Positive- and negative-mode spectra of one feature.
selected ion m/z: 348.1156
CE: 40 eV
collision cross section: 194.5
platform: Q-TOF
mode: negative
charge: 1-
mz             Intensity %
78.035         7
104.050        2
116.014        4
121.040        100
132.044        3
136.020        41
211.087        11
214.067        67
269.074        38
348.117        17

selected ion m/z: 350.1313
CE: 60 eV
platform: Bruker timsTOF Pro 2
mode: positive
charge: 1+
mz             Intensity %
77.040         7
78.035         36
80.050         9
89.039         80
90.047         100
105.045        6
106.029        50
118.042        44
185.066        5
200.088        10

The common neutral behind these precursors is 349.1229 from 348.1156 as [M-H]-, 349.1240 from 350.1313 as [M+H]+.
Write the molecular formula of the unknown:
C20H16FN3O2
What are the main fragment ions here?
from the [M+H]+ precursor, 200.088 C13H11FN+; 185.066 C12H8FN+; 80.050 C5H6N+
2D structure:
O=C(NCc1ccc(C(=O)Nc2ccc(F)cc2)cc1)c1ccncc1
